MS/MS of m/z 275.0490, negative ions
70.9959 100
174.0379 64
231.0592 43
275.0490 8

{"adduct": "[M-H]-", "candidate_formulas": "C12H14ClFO4 (-0.7 ppm), C13H12N2O3S (-2.1 ppm), C7H11F3N2O6 (-2.3 ppm), C14H13O4P (+4.1 ppm), C8H15F2O6P (-4.2 ppm); 24 CHNOPSFCl formulas within 5 ppm", "formula": "C13H12N2O3S", "precursor_ion": "C13H11N2O3S-", "fragments": "231.0592 C12H11N2OS-; 174.0379 C10H8NS-", "smiles": "OC(=O)c1cccc(-c2nc(C)c(C(=O)NC)s2)c1", "instrument": "Orbitrap ID-X, MSn scans merged into one pseudo-MS2", "collision_energy": "NCE 20/30/40/60 merged"}
